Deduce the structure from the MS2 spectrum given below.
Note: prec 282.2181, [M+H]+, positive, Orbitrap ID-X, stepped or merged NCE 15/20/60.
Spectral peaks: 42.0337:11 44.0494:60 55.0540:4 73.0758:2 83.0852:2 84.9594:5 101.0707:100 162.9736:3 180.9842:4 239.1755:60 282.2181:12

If [M+H]+ is correct, the neutral compound is 282.2181 - 1.0073 = 281.2108 Da.
At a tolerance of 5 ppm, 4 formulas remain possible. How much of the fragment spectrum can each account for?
C8H27N9S -0.7 ppm, 56%
C15H27N3O2 +1.8 ppm, 96%
C12H28FN3O3 -2.3 ppm, 49%
C10H28ClN7 +4.8 ppm, 49%
Second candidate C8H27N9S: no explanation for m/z 101.0707. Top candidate C15H27N3O2: C4H9N2O+.
Assigned: C15H27N3O2; ppm error +1.8; rings + double bonds 4.
Formulas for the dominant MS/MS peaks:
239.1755 C13H23N2O2+, loss of C2H5N
101.0707 C4H9N2O+, loss of C11H19NO
55.0540 C4H7+, loss of C11H21N3O2
44.0494 C2H6N+, loss of C13H22N2O2
42.0337 C2H4N+, loss of C13H24N2O2
Fragments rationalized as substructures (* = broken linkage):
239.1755 *C(=O)CN(*)C(=O)NCC1CCCCC1CCC
101.0707 *N1CC(=O)N(C)C1
These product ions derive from CCCC1CCCCC1CNC(=O)N1CC(=O)N(C)C1, molecular formula C15H27N3O2.
